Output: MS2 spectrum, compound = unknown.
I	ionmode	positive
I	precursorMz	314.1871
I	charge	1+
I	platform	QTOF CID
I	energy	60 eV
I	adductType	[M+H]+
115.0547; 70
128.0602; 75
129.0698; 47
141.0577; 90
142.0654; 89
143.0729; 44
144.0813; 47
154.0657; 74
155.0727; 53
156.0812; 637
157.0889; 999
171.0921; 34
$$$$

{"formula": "C18H23N3O2", "groups": "amide, secondary amine, benzene ring, pyridine", "smiles": "Cc1ccc2cc(CNCC3(C(N)=O)CCOCC3)ccc2n1"}
